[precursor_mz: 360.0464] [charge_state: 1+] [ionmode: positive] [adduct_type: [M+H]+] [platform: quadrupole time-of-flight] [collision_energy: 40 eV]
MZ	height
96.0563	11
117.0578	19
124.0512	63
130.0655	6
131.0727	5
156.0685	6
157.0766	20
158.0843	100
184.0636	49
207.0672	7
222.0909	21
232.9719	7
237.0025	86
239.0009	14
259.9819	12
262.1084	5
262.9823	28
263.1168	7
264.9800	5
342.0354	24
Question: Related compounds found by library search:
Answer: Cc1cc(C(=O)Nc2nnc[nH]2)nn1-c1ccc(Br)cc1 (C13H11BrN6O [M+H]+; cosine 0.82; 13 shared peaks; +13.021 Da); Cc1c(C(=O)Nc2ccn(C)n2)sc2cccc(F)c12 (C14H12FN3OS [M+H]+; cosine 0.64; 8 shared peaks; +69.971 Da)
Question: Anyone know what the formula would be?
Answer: C15H14BrN5O
Question: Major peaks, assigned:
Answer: 262.9823 C11H8BrN2O+; 237.0025 C10H10BrN2+; 184.0636 C9H6N5+; 158.0843 C10H10N2+; 124.0512 C5H6N3O+
Question: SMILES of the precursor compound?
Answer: Cc1cc(C(=O)Nc2ccn(C)n2)nn1-c1ccc(Br)cc1
